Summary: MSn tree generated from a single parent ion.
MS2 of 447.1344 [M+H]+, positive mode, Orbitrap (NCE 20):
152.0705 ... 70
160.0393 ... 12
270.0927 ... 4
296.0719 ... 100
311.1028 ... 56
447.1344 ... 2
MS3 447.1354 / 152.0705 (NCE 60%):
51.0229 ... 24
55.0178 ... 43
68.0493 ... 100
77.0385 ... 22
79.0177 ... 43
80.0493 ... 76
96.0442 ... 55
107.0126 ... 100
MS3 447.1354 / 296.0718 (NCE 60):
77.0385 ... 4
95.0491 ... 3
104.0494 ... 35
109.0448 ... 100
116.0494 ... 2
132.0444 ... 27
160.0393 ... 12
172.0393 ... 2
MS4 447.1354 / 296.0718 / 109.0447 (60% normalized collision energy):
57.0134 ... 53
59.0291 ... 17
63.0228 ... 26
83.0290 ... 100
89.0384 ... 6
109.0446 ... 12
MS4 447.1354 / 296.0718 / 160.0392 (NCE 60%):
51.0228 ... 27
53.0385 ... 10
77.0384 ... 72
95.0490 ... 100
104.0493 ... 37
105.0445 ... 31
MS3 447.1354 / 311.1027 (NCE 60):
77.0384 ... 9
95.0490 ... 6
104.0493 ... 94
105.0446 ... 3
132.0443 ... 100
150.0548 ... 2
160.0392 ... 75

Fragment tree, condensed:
C25H20FN2O5+, minus C17H10FNO3 gives C8H10NO2+
C25H20FN2O5+, minus C8H9NO2 gives C17H11FNO3+, minus C10H5NO3 gives C7H6F+
C25H20FN2O5+, minus C8H9NO2 gives C17H11FNO3+, minus C8H5FO gives C9H6NO2+
C25H20FN2O5+, minus C8H5FO gives C17H15N2O4+
1. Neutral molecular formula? C25H19FN2O5
2. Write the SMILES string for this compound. O=C(Cc1ccc(F)cc1)Nc1c(C(=O)Nc2ccc3c(c2)OCCO3)oc2ccccc12
